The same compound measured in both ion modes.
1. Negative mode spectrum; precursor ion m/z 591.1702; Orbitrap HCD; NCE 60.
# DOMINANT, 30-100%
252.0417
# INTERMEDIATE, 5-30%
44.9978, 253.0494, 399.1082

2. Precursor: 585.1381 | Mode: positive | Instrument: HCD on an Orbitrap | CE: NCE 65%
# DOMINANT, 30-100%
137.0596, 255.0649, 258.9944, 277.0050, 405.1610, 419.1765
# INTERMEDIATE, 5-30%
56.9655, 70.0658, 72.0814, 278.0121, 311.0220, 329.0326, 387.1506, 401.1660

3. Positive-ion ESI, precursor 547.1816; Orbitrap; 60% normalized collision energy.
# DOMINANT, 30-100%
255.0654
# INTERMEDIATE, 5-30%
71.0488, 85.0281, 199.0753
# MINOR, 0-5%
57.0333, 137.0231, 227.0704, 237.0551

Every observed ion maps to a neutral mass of 546.1720 from 591.1702 as [M+HCOO]-, 546.1749 from 585.1381 as [M+K]+, 546.1743 from 547.1816 as [M+H]+.
1. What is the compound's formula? C27H30O12
2. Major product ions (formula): from the [M+HCOO]- precursor, 399.1082 C21H19O8-; 253.0494 C15H9O4-; 252.0417 C15H8O4-; 44.9978 CHO2-
3. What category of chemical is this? Phenylpropanoids and polyketides > Isoflavonoids > Isoflavonoid O-glycosides
4. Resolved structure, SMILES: CC1OC(Oc2ccc(-c3coc4cc(OC5OC(C)C(O)C(O)C5O)ccc4c3=O)cc2)C(O)C(O)C1O
5. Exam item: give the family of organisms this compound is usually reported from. Streptomycetaceae
